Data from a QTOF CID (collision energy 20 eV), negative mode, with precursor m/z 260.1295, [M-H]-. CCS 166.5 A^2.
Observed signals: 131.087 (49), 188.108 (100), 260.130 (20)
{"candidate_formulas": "C15H19NO3 (+1.1 ppm), C8H19N7OS (-1.5 ppm), C12H20FNO4 (-3.3 ppm), C13H16FN5 (-8.4 ppm); 9 CHNOPSFCl formulas within 10 ppm", "formula": "C15H19NO3", "precursor_ion": "C15H18NO3-", "fragments": "188.108 C12H14NO-, 131.087 C10H11-", "rdbe": "7", "groups": "carboxylic acid; amide; benzene ring", "smiles": "Cc1ccccc1C1(C(=O)N(C)CCC(=O)O)CC1"}
